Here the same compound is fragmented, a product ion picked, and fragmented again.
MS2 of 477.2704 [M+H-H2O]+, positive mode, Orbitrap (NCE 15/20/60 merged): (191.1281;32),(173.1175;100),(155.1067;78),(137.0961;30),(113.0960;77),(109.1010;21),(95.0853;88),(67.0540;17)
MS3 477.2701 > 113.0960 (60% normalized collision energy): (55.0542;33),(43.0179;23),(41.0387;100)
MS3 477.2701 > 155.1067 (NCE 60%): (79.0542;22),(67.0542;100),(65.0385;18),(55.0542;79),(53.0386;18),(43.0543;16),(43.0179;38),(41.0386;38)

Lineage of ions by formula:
C23H41O10+ -(C16H28O9)-> C7H13O+
C23H41O10+ -(C14H26O8)-> C9H15O2+
Best-fit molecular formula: C23H42O11. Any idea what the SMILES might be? OC(CC(=O)OC(CC(O)CC(=O)O)C(C)CC)CC(OC1OC(CO)C(O)C1O)C(C)CC.
